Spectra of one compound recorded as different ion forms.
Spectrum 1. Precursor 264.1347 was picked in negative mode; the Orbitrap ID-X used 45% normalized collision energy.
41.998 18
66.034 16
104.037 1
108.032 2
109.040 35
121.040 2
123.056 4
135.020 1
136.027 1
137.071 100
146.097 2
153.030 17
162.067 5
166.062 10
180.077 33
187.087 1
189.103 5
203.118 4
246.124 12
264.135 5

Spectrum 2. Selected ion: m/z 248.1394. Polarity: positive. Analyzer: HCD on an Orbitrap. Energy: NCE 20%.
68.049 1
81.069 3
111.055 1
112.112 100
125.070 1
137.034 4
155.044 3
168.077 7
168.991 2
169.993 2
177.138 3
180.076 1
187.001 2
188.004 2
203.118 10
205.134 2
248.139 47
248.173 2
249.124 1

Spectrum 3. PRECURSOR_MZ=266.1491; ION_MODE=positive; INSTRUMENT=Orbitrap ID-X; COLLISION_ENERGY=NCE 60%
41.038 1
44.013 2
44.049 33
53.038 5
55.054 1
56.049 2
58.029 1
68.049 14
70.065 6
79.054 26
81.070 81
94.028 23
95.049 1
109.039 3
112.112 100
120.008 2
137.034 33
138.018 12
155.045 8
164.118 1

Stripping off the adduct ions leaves 265.1420 from 264.1347 as [M-H]-, 265.1427 from 248.1394 as [M+H-H2O]+, 265.1418 from 266.1491 as [M+H]+.
Q: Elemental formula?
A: C13H19N3O3
Q: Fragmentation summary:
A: from the [M+H-H2O]+ precursor, 203.118 C12H15N2O+; 168.077 C7H10N3O2+; 137.034 C6H5N2O2+; 112.112 C7H14N+
Q: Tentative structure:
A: O=C(c1cc(C(N)=O)c[nH]1)N(C)CC1(O)CCCC1
